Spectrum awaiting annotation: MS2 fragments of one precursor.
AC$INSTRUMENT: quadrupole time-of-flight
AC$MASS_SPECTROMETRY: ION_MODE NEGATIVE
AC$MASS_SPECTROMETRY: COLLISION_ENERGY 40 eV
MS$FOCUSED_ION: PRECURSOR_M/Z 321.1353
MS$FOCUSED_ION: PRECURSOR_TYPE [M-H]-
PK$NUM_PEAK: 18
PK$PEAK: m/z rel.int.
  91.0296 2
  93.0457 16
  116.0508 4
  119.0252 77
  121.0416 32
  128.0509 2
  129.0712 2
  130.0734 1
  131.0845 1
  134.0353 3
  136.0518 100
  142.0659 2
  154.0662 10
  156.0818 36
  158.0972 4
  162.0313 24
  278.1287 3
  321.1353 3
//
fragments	156.0818 C11H10N-, 136.0518 C6H6N3O-, 119.0252 C6H3N2O-
formula	C18H18N4O2
rdbe	12
groups	amide, urea, benzene ring, pyridine
smiles	NC(=O)c1ccc(NC(=O)N2Cc3ccccc3C3(CC3)C2)cn1
